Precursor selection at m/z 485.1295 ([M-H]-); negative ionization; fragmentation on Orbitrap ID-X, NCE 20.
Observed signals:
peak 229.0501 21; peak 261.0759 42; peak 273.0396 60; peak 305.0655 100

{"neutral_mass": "486.1373", "formula": "C21H26O13", "groups": "lactone, phenol, alcohol, methoxy, benzene ring", "smiles": "COC1CC(OC(O)C(O)C(O)C(O)C(O)CO)c2c(cc3cc(C)oc(=O)c3c2O)OC1=O"}
